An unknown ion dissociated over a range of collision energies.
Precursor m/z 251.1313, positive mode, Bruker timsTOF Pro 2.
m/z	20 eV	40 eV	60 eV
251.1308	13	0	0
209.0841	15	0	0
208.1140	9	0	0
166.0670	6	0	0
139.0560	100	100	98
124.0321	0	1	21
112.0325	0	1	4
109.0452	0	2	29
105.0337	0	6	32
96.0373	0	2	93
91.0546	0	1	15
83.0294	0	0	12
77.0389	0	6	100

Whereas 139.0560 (C8H8FO+) is the most intense fragment under gentle conditions, 77.0389 (C6H5+) prevails under harsh ones.
- which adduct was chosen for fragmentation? [M+H]+
- Dominant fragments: 209.0841 C9H10FN4O+, 139.0560 C8H8FO+, 109.0452 C7H6F+, 105.0337 C7H5O+, 96.0373 C6H5F+, 91.0546 C7H7+, 83.0294 C5H4F+, 77.0389 C6H5+
- Formula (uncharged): C12H15FN4O
- Can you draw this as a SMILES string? CCCn1nnnc1Cc1ccc(OC)c(F)c1
